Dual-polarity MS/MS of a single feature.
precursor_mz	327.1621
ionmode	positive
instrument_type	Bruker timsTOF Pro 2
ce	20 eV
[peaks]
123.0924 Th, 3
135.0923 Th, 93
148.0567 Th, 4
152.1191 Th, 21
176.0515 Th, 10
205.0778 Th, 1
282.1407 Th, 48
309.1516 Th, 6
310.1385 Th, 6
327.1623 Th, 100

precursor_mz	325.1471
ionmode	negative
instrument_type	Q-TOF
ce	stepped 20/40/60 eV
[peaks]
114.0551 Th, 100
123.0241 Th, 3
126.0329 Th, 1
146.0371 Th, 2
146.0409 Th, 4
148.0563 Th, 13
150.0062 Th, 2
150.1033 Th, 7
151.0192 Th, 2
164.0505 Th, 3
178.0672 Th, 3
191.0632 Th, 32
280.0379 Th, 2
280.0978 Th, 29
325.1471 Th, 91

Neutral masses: 326.1548 from 327.1621 as [M+H]+; 326.1544 from 325.1471 as [M-H]-.
FORMULA: C18H19FN4O
FRAGMENTS: from the [M-H]- precursor, 191.0632 C10H8FN2O-, 150.1033 C8H12N3-, 148.0563 C9H7FN-, 146.0409 C9H5FN-
SMILES: O=C(Cc1c[nH]c2cc(F)ccc12)NCc1[nH]nc2c1CCCC2
